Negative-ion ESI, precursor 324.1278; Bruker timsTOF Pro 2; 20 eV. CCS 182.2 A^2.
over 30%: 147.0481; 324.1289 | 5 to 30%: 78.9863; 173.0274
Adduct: [M-H]-
Formula: C16H23NO4S
Fragments: 173.0274 C7H9O3S-; 147.0481 C6H11O2S-; 78.9863 CH3O2S-
Smiles: C(C(=O)Nc1cccc(COCC)c1)S(=O)(=O)C1CCCC1
